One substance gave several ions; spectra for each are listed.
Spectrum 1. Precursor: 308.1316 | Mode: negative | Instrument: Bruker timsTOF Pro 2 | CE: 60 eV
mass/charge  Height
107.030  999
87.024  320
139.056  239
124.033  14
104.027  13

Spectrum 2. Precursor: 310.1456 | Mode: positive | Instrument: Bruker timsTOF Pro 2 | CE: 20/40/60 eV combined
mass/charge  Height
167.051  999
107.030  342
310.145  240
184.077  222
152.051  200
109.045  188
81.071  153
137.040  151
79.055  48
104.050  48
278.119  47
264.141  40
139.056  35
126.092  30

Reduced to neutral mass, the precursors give 309.1389 from 308.1316 as [M-H]-; 309.1383 from 310.1456 as [M+H]+.
- Anyone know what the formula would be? C16H20FNO4
- Peak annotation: from the [M+H]+ precursor, 184.077 C9H11FNO2+, 167.051 C9H8FO2+, 152.051 C8H7FNO+, 109.045 C7H6F+, 107.030 C7H4F+
- Structure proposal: COCc1cc(C(=O)NC2CCC(C(=O)O)CC2)ccc1F
- Substance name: 4-[4-fluoro-3-(methoxymethyl)benzamido]cyclohexane-1-carboxylic acid
